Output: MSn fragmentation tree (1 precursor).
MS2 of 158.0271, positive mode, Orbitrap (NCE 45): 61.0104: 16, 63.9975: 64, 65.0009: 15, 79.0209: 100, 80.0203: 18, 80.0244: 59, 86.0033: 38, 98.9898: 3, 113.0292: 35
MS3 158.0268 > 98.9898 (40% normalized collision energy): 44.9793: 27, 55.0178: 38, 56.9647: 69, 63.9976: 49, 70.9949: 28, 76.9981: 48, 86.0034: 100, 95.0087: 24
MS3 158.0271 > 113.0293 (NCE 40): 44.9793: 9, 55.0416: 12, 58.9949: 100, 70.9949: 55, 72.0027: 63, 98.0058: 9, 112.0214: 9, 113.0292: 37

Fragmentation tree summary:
C6H8NO2S+ -(C2H5NO)-> C4H3OS+
C6H8NO2S+ -(CHO2)-> C5H7NS+
{"adduct": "[M+H]+", "formula": "C6H7NO2S", "smiles": "Cc1ncc(CC(=O)O)s1"}
